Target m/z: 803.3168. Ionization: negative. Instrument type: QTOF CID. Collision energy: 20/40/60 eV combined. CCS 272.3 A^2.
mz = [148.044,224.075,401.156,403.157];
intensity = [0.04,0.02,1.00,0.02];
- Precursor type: [2M-H]-
- Formula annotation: C21H26N2O4S
- Which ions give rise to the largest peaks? 148.044 C5H10NO2S-
- Deduced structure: O=S(=O)(NC1CCCC1)c1cccc(C(=O)NCc2cccc(COC)c2)c1
